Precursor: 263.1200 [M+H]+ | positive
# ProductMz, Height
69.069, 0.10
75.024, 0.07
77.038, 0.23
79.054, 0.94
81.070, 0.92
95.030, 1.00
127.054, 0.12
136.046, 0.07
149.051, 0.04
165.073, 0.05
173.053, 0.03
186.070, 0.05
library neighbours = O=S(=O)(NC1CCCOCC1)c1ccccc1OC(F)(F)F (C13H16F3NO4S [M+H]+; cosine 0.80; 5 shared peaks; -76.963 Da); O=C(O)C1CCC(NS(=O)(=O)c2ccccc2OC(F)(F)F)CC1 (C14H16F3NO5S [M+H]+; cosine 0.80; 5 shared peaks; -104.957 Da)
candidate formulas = C9H18F4N2S (+0.2 ppm), C16H19ClO (+1.1 ppm), C14H15FN2O2 (+3.7 ppm), C9H16ClFN6 (+7.0 ppm); 17 CHNOPSFCl formulas within 10 ppm
formula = C14H15FN2O2
fragments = 95.030 C6H4F+, 81.070 C6H9+, 79.054 C6H7+, 77.038 C6H5+, 69.069 C5H9+
diagnostic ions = 77.038 = phenyl
groups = benzene ring, aryl fluoride
smiles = CC1(c2nc(-c3cccc(F)c3)no2)CCOCC1
instrument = Bruker timsTOF Pro 2
collision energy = 60 eV
ccs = 156.4
